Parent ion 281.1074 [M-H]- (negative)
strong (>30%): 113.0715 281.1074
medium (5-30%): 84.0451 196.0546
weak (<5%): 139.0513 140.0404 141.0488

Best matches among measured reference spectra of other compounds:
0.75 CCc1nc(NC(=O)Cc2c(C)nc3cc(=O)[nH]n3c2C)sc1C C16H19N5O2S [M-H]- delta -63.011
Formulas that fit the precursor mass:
C11H20ClFN2O3 (+0.1 ppm), C12H18N4O2S (-1.3 ppm), C12H24ClO3P (-1.7 ppm), C13H24Cl2O2 (-2.3 ppm); 26 CHNOPSFCl formulas within 10 ppm
Anyone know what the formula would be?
C12H18N4O2S
Predicted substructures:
amide; urea; thiazole
What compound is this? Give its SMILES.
CCc1nc(NC(=O)N2CC(C)(C(N)=O)C2)sc1C
Instrument:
Bruker timsTOF Pro 2
CE:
stepped 20/40/60 eV
Collision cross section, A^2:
182.6
